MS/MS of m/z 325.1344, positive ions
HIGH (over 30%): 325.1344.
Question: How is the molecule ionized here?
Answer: [M+H]+
Question: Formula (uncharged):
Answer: C19H17FN2O2
Question: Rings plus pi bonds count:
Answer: 12
Question: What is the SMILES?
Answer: C1CCN2C(=O)C(C)c3cc(NC(=O)c4ccccc4F)cc1c32
Question: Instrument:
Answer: Orbitrap ID-X
Question: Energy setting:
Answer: NCE 20%
